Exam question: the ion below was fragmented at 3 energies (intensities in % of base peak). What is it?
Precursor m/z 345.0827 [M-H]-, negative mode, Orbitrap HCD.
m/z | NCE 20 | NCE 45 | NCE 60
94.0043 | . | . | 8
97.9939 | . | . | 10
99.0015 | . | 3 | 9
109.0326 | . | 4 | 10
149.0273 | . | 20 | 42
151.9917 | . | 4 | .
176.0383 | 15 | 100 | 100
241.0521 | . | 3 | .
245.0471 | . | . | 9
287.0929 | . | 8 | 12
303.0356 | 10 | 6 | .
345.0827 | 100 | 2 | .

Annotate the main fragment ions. 97.9939 C3H2N2S-
Determine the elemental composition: C16H15FN4O2S
Q: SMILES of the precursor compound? c1cc(-n2cc(OCCC)c(C(=O)Nc3nccs3)n2)ccc1F
